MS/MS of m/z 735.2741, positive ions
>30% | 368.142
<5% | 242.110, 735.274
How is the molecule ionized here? [2M+H]+
Neutral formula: C20H18FN3O3
Degree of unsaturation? 13
Instrument: Bruker timsTOF Pro 2
Energy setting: stepped 20/40/60 eV
Collision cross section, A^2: 250.0
